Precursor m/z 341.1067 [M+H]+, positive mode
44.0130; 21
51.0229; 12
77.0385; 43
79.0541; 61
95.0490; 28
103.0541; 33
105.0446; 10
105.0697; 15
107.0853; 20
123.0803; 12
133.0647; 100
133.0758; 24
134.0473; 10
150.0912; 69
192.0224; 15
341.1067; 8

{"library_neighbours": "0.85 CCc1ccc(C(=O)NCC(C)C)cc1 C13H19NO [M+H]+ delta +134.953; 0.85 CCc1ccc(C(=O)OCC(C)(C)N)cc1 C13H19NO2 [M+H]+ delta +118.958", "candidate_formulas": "C17H16N4O2S (+0.1 ppm), C9H17F5N4O2S (+0.5 ppm), C16H18ClFN2O3 (+1.3 ppm), C12H19F2N2O5P (-1.6 ppm), C10H19ClFN6O2P (+4.3 ppm); 44 CHNOPSFCl formulas within 5 ppm", "formula": "C17H16N4O2S", "diagnostic_ions": "77.0385 = phenyl", "smiles": "CCc1ccc(C(=O)NC(=S)Nc2ccc3[nH]c(=O)[nH]c3c2)cc1", "instrument": "Orbitrap ID-X, MSn scans merged into one pseudo-MS2", "collision_energy": "stepped or merged NCE 20/30/40/60"}
